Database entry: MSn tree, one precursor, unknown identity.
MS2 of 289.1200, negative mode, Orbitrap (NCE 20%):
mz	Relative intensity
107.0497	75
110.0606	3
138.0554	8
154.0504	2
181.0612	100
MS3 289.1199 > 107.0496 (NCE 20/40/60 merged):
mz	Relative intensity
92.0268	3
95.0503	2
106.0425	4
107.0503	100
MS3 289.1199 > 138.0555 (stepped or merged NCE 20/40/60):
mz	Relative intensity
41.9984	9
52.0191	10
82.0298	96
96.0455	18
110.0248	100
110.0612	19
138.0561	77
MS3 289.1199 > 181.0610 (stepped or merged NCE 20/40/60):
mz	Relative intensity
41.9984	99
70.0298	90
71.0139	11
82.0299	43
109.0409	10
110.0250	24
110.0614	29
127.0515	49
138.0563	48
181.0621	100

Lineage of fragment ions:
C15H17N2O4- -(C8H10N2O3)-> C7H7O-
C15H17N2O4- -(C8H9NO2)-> C7H8NO2-
C15H17N2O4- -(C7H8O)-> C8H9N2O3-
1. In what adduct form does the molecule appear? [M-H]-
2. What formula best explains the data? C15H18N2O4
3. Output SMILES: Cc1ccc(OCCC(=O)NC2CCC(=O)NC2=O)cc1
